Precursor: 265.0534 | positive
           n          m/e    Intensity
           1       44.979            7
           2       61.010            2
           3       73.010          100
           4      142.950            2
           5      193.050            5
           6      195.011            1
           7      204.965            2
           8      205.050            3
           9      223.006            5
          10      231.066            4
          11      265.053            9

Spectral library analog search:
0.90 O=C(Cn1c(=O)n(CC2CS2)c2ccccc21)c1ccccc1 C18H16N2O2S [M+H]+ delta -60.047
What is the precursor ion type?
[M+H]+
Assigned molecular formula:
C13H12O4S
Major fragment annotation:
193.050 C10H9O4+; 73.010 C3H5S+; 44.979 CHS+
Canonical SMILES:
Cc1cc(=O)c2c(O)cc(OCC3CS3)cc2o1
Record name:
HSP27 inhibitor J2
MS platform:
Orbitrap ID-X
CE:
NCE 30%
